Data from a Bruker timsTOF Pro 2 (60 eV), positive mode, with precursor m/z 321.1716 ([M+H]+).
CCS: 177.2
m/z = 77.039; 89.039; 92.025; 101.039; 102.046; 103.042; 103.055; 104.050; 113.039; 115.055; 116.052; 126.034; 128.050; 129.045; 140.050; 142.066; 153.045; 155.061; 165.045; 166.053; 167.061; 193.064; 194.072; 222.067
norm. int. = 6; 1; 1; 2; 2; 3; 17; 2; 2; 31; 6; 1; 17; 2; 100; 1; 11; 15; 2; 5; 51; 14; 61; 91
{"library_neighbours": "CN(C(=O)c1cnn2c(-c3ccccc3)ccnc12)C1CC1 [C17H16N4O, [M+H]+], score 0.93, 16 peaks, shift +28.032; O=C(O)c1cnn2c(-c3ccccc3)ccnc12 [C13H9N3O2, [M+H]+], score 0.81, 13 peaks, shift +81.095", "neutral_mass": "320.1637", "formula": "C19H20N4O", "groups": "amide; benzene ring; pyrazole; pyrimidine", "smiles": "CCN(CC1CC1)C(=O)c1cnn2c(-c3ccccc3)ccnc12"}
